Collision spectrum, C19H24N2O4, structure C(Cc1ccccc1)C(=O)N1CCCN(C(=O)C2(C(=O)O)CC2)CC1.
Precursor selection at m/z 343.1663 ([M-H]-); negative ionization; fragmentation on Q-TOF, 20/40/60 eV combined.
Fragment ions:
343.1663,118 299.1765,999 231.1506,41 167.1193,681 148.0767,50 131.0504,50 110.0613,168 84.0456,139 83.0501,32 70.0663,25
